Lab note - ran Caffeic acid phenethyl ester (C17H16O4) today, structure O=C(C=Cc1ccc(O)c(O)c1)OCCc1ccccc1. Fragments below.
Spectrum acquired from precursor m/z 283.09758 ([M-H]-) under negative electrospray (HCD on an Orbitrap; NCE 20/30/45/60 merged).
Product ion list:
- STRONG [> 30 %]: 283.09659 [C17H15O4-]; 179.03460 [C9H7O4-]; 135.04484 [C8H7O2-]; 133.02923 [C8H5O2-]
- MEDIUM [5–30 %]: 161.02414 [C9H5O3-]; 134.03709 [C8H6O2-]
- WEAK [≤ 5 %]: 132.02146 [C8H4O2-]
